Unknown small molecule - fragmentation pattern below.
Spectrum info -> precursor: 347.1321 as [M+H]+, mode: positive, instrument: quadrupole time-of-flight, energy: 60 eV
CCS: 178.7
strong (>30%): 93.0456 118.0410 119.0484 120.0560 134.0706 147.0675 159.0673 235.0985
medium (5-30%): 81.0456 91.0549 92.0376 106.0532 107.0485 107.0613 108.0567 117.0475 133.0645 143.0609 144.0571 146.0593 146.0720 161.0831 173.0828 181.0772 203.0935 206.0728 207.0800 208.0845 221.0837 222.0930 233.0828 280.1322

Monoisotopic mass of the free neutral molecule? 346.1241
Best-matching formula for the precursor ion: C17H17F2N4O2+
What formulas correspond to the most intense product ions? 280.1322 C16H16N4O+, 133.0645 C9H9O+, 120.0560 C6H6N3+, 119.0484 C8H7O+, 107.0485 C7H7O+
Looking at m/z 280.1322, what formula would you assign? C16H16N4O+
How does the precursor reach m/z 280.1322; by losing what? CHF2O
Molecular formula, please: C17H16F2N4O2
How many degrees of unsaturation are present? 11
Groups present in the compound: aniline nitrogen, benzene ring, morpholine, pyrimidine
Candidate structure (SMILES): FC(F)Oc1cccc(C2CN(c3ncnc4[nH]ccc34)CCO2)c1
